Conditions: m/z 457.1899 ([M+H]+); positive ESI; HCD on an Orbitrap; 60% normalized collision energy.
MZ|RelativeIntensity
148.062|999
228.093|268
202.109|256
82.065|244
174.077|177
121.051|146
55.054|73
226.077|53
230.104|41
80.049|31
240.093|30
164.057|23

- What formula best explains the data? C24H21FN8O
- Which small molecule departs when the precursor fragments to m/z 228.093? C11H11N5O
- Substructures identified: amide, benzene ring, piperidine, imidazole, aryl fluoride
- Molecular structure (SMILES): O=C(Nc1ccc2nc(-c3cccc(F)c3)[nH]c2c1)C1CCN(c2ccc3nncn3n2)CC1
